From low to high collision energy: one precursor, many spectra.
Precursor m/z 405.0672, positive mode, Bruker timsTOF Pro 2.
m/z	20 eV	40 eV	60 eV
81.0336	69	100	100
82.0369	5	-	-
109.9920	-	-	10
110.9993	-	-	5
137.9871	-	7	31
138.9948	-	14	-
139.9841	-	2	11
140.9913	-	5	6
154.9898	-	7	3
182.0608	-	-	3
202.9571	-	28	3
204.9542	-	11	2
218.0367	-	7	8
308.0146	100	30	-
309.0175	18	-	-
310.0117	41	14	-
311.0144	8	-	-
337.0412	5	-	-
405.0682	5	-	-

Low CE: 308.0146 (C14H11ClNO3S+) most intense. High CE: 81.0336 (C5H5O+) most intense.
{"adduct": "[M+H]+", "fragments": "308.0146 C14H11ClNO3S+, 202.9571 C7H4ClO3S+, 138.9948 C7H4ClO+, 81.0336 C5H5O+", "formula": "C19H17ClN2O4S", "smiles": "CN(c1ccccc1)S(=O)(=O)c1ccc(Cl)c(C(=O)NCc2ccco2)c1", "name": "2-chloro-N-[(furan-2-yl)methyl]-5-[methyl(phenyl)sulfamoyl]benzamide"}
